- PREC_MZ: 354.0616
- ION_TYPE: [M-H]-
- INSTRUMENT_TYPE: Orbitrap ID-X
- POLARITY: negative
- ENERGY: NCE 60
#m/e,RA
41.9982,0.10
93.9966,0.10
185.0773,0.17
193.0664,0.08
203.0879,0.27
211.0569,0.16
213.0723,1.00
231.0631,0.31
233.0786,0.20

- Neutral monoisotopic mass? 355.0690
- Assign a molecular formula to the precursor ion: C16H14F2NO4S-
- Label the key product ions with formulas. 233.0786 C14H11F2O-; 231.0631 C14H9F2O-; 213.0723 C14H10FO-; 211.0569 C14H8FO-; 193.0664 C14H9O-; 185.0773 C13H10F-; 93.9966 CH4NO2S-; 41.9982 CNO-
- Deduce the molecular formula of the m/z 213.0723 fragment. C14H10FO-
- What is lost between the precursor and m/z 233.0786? C2H3NO3S
- Fingerprint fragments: 41.9982 = cyanate
- Which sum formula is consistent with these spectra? C16H15F2NO4S
- Hydrogen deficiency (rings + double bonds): 9
- Functional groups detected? amide, phenol, sulfonamide, benzene ring, aryl fluoride
- Assigned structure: CC(C(=O)NS(C)(=O)=O)c1ccc(-c2ccc(O)c(F)c2)c(F)c1
